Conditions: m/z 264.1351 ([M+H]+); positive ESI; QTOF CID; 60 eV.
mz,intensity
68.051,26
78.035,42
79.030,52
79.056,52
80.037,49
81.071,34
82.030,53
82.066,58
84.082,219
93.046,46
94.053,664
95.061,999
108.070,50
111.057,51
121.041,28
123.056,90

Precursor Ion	C13H18N3O3+
Diagnostic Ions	84.082 = tetrahydropyridinium (piperidine type)
Formula	C13H17N3O3
Smiles	Cc1cc(C(=O)N2CCCCC2CC(=O)O)cnn1
Name	2-[1-(6-methylpyridazine-4-carbonyl)piperidin-2-yl]acetic acid
